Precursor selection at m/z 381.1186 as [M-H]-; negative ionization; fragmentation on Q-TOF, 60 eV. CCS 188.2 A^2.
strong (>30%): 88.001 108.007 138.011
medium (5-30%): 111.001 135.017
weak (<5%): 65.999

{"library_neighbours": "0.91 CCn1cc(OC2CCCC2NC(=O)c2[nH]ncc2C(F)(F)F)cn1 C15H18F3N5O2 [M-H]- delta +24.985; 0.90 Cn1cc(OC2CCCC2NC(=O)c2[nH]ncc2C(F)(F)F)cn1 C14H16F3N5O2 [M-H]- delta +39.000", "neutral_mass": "382.1253", "formula": "C17H17F3N4O3", "fragments": "138.011 C5HFN3O-; 135.017 C4H2F3N2-; 65.999 C3NO-", "groups": "amide; benzene ring; morpholine; pyrazole; trifluoromethyl", "smiles": "Cc1ccc(NC(=O)c2[nH]ncc2C(F)(F)F)cc1C(=O)N1CCOCC1", "name": "N-[4-methyl-3-(morpholine-4-carbonyl)phenyl]-4-(trifluoromethyl)-1H-pyrazole-5-carboxamide"}
